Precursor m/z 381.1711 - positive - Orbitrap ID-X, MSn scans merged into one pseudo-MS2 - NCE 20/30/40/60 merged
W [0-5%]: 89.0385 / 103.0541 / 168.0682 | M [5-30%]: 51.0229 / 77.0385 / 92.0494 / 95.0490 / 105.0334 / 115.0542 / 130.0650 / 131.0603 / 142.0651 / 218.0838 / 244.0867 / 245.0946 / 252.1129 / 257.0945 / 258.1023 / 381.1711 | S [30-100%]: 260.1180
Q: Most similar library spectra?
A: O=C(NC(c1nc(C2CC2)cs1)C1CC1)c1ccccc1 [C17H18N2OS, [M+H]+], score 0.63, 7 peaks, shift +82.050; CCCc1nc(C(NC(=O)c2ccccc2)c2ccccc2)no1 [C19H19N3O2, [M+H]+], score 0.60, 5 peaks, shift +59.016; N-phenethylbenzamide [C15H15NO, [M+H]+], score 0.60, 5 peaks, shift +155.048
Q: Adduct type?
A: [M+H]+
Q: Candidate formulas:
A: C24H20N4O (+0.3 ppm), C15H25F5O5 (+4.2 ppm), C21H26F2O2S (+4.4 ppm); 49 CHNOPSFCl formulas within 5 ppm
Q: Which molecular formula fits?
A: C24H20N4O
Q: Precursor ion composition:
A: C24H21N4O+
Q: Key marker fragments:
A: 130.0650 = indolylmethyl (quinolinium), 105.0334 = benzoyl, 77.0385 = phenyl
Q: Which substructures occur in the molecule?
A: amide; benzene ring; indole; imidazole
Q: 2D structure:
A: c1ccc2c(CC(NC(=O)c3ccccc3)c3nc4ccccc4[nH]3)c[nH]c2c1
